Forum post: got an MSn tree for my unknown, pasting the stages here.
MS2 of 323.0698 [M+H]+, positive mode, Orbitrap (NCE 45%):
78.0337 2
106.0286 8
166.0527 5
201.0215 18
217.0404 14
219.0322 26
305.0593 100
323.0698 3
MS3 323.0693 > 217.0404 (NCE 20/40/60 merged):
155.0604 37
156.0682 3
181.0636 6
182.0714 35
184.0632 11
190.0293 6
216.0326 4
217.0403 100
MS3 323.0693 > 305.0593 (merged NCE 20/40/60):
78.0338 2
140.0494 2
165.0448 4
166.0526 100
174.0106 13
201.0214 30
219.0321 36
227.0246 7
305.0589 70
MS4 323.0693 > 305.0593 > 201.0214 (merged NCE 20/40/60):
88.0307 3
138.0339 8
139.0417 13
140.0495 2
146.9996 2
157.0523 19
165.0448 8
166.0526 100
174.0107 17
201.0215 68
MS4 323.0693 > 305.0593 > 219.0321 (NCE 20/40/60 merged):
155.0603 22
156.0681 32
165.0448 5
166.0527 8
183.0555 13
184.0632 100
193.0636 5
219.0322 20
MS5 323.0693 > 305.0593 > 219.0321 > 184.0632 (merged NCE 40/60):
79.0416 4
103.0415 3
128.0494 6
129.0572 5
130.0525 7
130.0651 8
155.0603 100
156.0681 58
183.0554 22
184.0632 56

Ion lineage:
C17H12ClN4O+ -(H2O)-> C17H10ClN4+ -(C6H4N2)-> C11H6ClN2+
- From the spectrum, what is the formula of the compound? C17H11ClN4O
- Classification: Pyridoindoles
- Top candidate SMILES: O=C(Nc1cc(Cl)cc2c1[nH]c1cnccc12)c1cccnc1
